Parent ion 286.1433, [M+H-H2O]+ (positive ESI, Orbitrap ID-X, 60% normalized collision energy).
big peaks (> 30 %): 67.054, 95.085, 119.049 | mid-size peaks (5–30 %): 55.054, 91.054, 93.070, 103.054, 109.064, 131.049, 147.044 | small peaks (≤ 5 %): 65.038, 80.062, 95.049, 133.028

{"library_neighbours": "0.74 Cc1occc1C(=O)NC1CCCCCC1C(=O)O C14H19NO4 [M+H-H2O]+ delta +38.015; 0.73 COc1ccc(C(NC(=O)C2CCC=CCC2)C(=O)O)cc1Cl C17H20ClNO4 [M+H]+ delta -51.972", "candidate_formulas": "C17H21NO4 (-1.6 ppm), C11H22N5O3P (+1.9 ppm), C8H23FN5O4P (-1.9 ppm), C10H18FN7O3 (+3.5 ppm), C7H23Cl2N9 (+4.1 ppm); 13 CHNOPSFCl formulas within 5 ppm", "formula": "C17H21NO4", "diagnostic_ions": "91.054 = benzyl/tropylium", "smiles": "O=C1OC(C(=O)NCC2(O)CCCCC2)Cc2ccccc21"}
